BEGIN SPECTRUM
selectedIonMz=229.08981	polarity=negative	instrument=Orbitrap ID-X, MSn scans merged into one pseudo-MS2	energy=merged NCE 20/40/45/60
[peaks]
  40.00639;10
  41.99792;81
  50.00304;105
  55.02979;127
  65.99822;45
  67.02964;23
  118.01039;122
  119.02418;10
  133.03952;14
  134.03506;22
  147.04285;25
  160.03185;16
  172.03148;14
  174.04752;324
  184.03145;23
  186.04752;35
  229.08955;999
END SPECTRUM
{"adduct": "[M-H]-", "candidate_formulas": "C12H11FN4 (+1.4 ppm), C8H16F2O5 (+2.2 ppm), C11H18O3S (-2.5 ppm), C9H12F2N4O (-3.6 ppm)", "formula": "C9H12F2N4O", "precursor_ion": "C9H11F2N4O-", "diagnostic_ions": "41.99792 = cyanate", "smiles": "O=c1cc(C(F)F)[nH]c(N2CCNCC2)n1"}
